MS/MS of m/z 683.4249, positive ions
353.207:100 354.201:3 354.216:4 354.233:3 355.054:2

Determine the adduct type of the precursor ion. [2M+Na]+. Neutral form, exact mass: 330.2168. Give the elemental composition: C17H26N6O. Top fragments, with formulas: 353.207 C17H26N6NaO+. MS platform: Bruker timsTOF Pro 2. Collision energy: 60 eV. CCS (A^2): 294.2.
